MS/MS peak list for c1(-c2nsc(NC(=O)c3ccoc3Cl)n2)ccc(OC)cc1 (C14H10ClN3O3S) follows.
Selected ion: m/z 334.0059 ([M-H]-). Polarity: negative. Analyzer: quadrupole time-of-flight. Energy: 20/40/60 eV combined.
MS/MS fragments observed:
+++ [30-100%]:
334.006 [C14H9ClN3O3S-] 254.039 [C13H8N3OS-] 168.981 89.014
++ [5-30%]:
318.982 [C13H6ClN3O3S-]
+ [0-5%]:
239.016 65.003 [C4HO-]
